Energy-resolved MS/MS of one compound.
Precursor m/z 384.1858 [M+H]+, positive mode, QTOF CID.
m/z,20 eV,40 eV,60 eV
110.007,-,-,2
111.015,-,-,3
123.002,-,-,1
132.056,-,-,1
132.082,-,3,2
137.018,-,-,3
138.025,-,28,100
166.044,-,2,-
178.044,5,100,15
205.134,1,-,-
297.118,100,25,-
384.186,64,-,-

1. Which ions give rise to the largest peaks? 297.118 C16H17N4S+; 178.044 C8H8N3S+
2. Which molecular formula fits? C20H25N5OS
3. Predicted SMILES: Cn1cc(-c2csc(CNc3ccc(CCN4CCOCC4)cc3)n2)cn1
